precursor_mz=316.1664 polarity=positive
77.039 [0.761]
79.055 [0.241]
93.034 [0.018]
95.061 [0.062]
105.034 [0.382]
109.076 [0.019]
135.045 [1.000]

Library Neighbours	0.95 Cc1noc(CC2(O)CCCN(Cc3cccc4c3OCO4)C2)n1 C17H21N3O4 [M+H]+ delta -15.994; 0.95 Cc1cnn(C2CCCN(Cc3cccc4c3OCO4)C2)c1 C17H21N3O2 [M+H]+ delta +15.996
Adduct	[M+H]+
Neutral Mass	315.1583
Formula	C17H21N3O3
Precursor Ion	C17H22N3O3+
Fragments	135.045 C8H7O2+; 105.034 C7H5O+; 95.061 C5H7N2+; 79.055 C6H7+; 77.039 C6H5+
Name	(2R,3S)-N-[(1,3-dioxaindan-4-yl)methyl]-2-(1-methyl-1H-pyrazol-4-yl)oxan-3-amine
Smiles	Cn1cc(C2OCCCC2NCc2cccc3c2OCO3)cn1
Instrument	Bruker timsTOF Pro 2
Collision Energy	60 eV
Ccs	169.2
